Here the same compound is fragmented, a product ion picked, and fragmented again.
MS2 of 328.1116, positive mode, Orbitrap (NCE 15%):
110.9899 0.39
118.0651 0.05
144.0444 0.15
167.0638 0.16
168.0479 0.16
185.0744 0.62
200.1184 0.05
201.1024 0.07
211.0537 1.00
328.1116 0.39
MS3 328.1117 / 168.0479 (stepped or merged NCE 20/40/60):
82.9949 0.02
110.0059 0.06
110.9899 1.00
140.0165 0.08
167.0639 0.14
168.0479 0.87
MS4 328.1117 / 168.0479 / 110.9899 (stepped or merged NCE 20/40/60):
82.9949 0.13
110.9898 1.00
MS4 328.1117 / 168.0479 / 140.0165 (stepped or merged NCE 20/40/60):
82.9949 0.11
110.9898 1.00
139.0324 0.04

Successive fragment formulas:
C17H18N3O2S+, minus C9H8N2O gives C8H10NOS+, minus C3H7N gives C5H3OS+
C17H18N3O2S+, minus C9H8N2O gives C8H10NOS+, minus C2H4 gives C6H6NOS+
Question: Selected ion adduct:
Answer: [M+H]+
Question: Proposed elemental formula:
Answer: C17H17N3O2S
Question: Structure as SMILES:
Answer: O=C(NCCCNC(=O)c1cccs1)c1cc2ccccc2[nH]1
